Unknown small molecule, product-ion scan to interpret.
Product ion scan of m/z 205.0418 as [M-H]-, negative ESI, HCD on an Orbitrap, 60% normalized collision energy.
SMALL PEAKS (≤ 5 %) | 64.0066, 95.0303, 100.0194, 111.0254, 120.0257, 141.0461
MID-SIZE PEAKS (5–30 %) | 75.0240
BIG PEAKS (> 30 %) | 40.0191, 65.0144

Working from [M-H]-: M = 205.0418 + 1.0073 = 206.0491 Da.
Mass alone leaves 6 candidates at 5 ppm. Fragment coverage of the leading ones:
C10H7FN2O2 -0.4 ppm, 100%
C5H8ClFN6 +3.8 ppm, 96%
C5H10F4N2S -4.9 ppm, 21%
Flag: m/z 95.0303 has no C5H8ClFN6-derived formula; C10H7FN2O2 gives C6H4F-.
Preferred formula C10H7FN2O2 -- -0.4 ppm, RDBE 8, strongest fragment support.
Interpreting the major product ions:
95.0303 C6H4F-, loss of C4H2N2O2
75.0240 C6H3-, loss of C4H3FN2O2
65.0144 C3HN2-, loss of C7H5FO2
Formula C10H7FN2O2 - structure c1cccc(F)c1-c1cc(C(=O)O)[nH]n1.
